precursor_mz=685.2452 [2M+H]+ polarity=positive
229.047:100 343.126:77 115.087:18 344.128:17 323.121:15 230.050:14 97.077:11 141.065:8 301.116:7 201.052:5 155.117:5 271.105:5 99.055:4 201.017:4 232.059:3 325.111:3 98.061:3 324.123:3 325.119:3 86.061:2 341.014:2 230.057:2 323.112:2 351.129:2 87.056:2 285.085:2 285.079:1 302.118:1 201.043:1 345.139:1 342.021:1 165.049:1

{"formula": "C16H17F3N2O3", "fragments": "301.116 C14H16F3N2O2+, 229.047 C11H8F3O2+, 141.065 C6H9N2O2+, 115.087 C5H11N2O+, 99.055 C4H7N2O+, 98.061 C5H8NO+, 97.077 C5H9N2+", "name": "1-[2-(prop-2-en-1-yloxy)-5-(trifluoromethyl)benzoyl]-1,4-diazepan-5-one", "smiles": "C1CN(C(=O)c2cc(C(F)(F)F)ccc2OCC=C)CCNC1=O", "instrument": "Bruker timsTOF Pro 2", "collision_energy": "40 eV", "ccs": "247.6"}
